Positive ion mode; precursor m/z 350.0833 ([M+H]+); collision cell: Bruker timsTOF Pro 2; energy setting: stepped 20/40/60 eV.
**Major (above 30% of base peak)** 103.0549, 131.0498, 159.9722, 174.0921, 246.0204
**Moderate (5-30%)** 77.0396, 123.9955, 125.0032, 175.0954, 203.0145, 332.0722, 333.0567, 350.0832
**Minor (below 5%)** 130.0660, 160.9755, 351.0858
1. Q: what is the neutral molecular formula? C17H17Cl2N3O
2. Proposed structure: O=C1CC(c2ccccc2)N(Cc2ncc(Cl)cc2Cl)CCN1
